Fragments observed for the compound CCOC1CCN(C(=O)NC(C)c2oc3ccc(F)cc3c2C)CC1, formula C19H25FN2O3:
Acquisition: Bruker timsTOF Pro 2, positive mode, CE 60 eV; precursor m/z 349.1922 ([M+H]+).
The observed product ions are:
m/z: 84.0813; 109.0453; 133.0453; 134.0532; 149.0405; 149.0768; 162.0481; 177.0719
abundance: 355; 999; 223; 247; 795; 295; 498; 692
assignment: C5H10N+; C7H6F+; C9H6F+; C9H7F+; C9H6FO+; C10H10F+; C10H7FO+; C11H10FO+
Collision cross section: 187.1
